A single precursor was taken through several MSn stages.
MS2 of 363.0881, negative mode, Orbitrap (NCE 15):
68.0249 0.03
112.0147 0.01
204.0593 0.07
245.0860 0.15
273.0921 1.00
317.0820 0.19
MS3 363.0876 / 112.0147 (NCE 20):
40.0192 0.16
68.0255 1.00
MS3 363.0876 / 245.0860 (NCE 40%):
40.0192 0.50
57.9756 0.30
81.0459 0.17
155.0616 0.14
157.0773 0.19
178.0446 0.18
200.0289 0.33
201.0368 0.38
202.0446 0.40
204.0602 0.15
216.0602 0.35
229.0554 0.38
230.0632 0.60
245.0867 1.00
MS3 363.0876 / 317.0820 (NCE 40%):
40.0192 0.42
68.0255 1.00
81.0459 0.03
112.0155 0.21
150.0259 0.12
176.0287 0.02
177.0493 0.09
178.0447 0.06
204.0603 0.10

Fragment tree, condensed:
C14H15N6O4S-, minus C11H13N3O2S gives C3H2N3O2-
C14H15N6O4S-, minus CH2O2 gives C13H13N6O2S-
adduct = [M+HCOO]-
formula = C13H14N6O2S
smiles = CCc1cc2c(NCCn3cc(C(=O)O)nn3)ncnc2s1
